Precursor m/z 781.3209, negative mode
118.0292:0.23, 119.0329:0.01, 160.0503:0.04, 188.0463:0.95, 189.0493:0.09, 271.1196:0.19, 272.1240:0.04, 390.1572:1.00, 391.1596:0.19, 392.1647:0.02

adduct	[2M-H]-
formula	C21H21N5O3
precursor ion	C42H41N10O6-
smiles	Cc1[nH]c2ccnn2c(=O)c1CC(=O)N1CCC(Oc2cccc(C#N)c2)CC1
instrument	Bruker timsTOF Pro 2
collision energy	60 eV
ccs	262.2
